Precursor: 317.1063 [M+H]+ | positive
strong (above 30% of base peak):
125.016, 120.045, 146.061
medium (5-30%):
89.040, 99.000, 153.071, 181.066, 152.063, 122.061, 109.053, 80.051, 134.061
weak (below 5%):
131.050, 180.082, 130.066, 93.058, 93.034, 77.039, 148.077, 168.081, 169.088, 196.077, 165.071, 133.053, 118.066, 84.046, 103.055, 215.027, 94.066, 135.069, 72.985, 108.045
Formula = C17H17ClN2O2
Diagnostic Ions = 125.016 = chlorobenzyl
Name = 3-({2-[(3-chlorophenyl)methoxy]phenyl}amino)pyrrolidin-2-one
Smiles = c1cccc(NC2CCNC2=O)c1OCc1cccc(Cl)c1
Instrument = Bruker timsTOF Pro 2
Collision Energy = 60 eV
Ccs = 169.8
